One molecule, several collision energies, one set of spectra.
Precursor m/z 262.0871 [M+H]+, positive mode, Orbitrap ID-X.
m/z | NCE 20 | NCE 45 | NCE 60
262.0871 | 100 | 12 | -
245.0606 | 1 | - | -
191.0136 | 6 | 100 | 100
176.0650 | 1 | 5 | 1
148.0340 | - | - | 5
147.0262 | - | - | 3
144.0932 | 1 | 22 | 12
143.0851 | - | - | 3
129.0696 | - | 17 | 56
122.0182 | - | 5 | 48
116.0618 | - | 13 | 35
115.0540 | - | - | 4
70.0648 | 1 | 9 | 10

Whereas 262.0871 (C12H15F3NS+) is the most intense fragment under gentle conditions, 191.0136 (C8H6F3S+) prevails under harsh ones.
Assigned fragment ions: 191.0136 C8H6F3S+, 144.0932 C11H12+, 129.0696 C10H9+, 122.0182 C7H6S+, 116.0618 C9H8+
Which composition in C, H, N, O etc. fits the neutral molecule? C12H14F3NS
Structural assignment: FC(F)(F)Sc1ccc(C2CCCNC2)cc1
